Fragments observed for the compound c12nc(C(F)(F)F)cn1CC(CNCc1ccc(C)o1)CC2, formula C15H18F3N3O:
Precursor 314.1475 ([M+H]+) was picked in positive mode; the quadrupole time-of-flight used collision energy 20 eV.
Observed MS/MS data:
95.050;100 [C6H7O+] | 314.147;74 [C15H19F3N3O+] | 220.106;32 [C9H13F3N3+] | 232.106;15 [C10H13F3N3+].
Ion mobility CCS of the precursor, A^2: 167.2
